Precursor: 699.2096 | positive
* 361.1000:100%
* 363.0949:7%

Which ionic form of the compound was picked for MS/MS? [2M+Na]+. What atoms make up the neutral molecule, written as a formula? C16H19FN2O3S. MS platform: Bruker timsTOF Pro 2. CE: 20/40/60 eV combined. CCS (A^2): 266.1.
